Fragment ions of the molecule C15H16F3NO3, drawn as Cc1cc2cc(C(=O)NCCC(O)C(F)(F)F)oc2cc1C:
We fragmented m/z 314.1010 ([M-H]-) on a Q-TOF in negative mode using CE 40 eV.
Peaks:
dominant (over 30%) at m/z 68.9967; 145.0660.
intermediate (5 to 30%) at m/z 111.0068.
minor (up to 5%) at m/z 188.0712.
CCS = 175.4
